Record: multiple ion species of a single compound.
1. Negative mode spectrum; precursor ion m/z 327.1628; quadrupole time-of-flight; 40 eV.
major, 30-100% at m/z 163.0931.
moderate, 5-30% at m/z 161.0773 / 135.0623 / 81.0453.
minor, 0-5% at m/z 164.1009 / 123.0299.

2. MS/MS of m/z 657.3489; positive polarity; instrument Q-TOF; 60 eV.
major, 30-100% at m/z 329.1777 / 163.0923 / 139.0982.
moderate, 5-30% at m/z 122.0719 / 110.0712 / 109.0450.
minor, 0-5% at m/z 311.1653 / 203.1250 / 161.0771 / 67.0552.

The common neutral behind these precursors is 328.1701 from 327.1628 as [M-H]-, 328.1708 from 657.3489 as [2M+H]+.
1. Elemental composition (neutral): C18H21FN4O
2. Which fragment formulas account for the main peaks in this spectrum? from the [2M+H]+ precursor, 329.1777 C18H22FN4O+, 163.0923 C11H12F+, 139.0982 C6H11N4+, 110.0712 C5H8N3+, 109.0450 C7H6F+
3. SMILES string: N(Cc1nncn1C1CC1)C(=O)C1(c2cccc(F)c2)CCCC1
4. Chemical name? N-[(4-cyclopropyl-4H-1,2,4-triazol-3-yl)methyl]-1-(3-fluorophenyl)cyclopentane-1-carboxamide
